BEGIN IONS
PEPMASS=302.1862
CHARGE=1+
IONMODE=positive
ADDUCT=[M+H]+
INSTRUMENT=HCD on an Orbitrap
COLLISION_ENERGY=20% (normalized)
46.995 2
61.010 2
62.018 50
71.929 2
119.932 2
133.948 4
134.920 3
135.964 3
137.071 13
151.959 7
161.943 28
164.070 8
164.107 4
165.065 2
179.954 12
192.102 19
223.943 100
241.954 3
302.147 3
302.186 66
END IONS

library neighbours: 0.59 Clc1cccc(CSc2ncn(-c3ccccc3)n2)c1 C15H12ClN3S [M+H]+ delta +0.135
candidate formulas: C17H23N3O2 (-0.3 ppm), C8H25FN7O2P (-0.7 ppm), C10H23N9S (-2.6 ppm); 10 CHNOPSFCl formulas within 5 ppm
formula: C17H23N3O2
fragments: 192.102 C11H14NO2+; 164.107 C10H14NO+; 164.070 C9H10NO2+; 137.071 C7H9N2O+
smiles: CCOc1ccc(N(CC)C(=O)c2c(C)nn(C)c2C)cc1
